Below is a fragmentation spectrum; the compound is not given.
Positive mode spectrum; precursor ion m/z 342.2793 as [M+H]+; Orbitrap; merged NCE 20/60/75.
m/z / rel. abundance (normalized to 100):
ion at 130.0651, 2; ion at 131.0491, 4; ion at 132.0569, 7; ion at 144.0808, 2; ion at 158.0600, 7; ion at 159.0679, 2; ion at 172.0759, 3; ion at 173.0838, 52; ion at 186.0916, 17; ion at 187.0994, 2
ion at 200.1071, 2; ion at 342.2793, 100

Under [M+H]+, neutral M equals 342.2793 - 1.0073 = 341.2720 Da.
Got 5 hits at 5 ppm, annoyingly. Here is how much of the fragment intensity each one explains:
C23H35NO +0.5 ppm, 100%
C13H33F2N7O +1.6 ppm, 0%
C18H35F4N +4.3 ppm, 0%
C16H32FN7 +5.0 ppm, 0%
m/z 173.0838: C11H11NO+ (C23H35NO); unassigned (C18H35F4N).
Chosen: C23H35NO. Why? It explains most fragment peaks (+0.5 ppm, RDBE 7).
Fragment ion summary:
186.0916 C12H12NO+, loss of C11H24
173.0838 C11H11NO+, loss of C12H25
172.0759 C11H10NO+, loss of C12H26
158.0600 C10H8NO+, loss of C13H28
Bond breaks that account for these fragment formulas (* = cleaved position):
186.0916 *CCc1cc(=O)c2ccccc2n1C
173.0838 *Cc1cc(=O)c2ccccc2n1C
172.0759 *Cc1cc(=O)c2ccccc2n1C
158.0600 *c1cc(=O)c2ccccc2n1C
Pretty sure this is Dihydroevocarpine, C23H35NO, SMILES CCCCCCCCCCCCCc1cc(=O)c2ccccc2n1C.
